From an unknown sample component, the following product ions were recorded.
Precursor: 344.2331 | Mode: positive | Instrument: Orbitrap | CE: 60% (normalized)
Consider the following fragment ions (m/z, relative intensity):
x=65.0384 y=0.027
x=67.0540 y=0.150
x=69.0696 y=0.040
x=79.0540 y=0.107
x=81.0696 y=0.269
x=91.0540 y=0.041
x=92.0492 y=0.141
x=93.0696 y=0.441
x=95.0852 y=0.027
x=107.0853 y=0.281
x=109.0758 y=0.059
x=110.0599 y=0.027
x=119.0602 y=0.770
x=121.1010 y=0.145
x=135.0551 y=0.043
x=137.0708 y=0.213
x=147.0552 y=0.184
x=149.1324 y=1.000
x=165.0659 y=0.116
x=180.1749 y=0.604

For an [M+H]+ ion, the uncharged species has mass 344.2331 - 1.0073 = 343.2258 Da.
Candidate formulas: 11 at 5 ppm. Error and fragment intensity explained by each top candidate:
C20H29N3O2 -0.4 ppm, 100%
C15H30ClN7 +2.0 ppm, 75%
C13H29N9S -2.4 ppm, 90%
C17H30FN3O3 -3.8 ppm, 76%
C13H26FN9O +4.0 ppm, 94%
Result: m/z 165.0659 explained (C8H9N2O2+, C20H29N3O2); not explained (C13H26FN9O).
Top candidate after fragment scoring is C20H29N3O2 at -0.4 ppm with RDBE 8.
Key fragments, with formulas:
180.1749 C12H22N+, loss of C8H8N2O2
149.1324 C11H17+, loss of C9H13N3O2
119.0602 C7H7N2+, loss of C13H23NO2
107.0853 C8H11+, loss of C12H19N3O2
93.0696 C7H9+, loss of C13H21N3O2
Interpreted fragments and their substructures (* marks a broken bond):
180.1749 *N(C)CC12CC3CC(CC(C3)C1)C2
149.1324 *CC12CC3CC(CC(C3)C1)C2
Structure: CN(CC12CC3CC(CC(C3)C1)C2)C(=O)c1cn[nH]c1C1CCOC1 (C20H29N3O2).
